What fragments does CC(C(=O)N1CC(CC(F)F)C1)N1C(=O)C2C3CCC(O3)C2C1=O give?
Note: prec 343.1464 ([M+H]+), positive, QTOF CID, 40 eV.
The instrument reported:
70.0289 34 C3H4NO+
79.0543 111 C6H7+
95.0491 42 C6H7O+
97.0651 101 C6H9O+
107.0492 50 C7H7O+
122.0781 79 C5H10F2N+
123.0444 53 C7H7O2+
125.0602 22 C7H9O2+
150.0555 45 C8H8NO2+
151.0401 22
166.0874 31
176.0714 105
194.0817 999
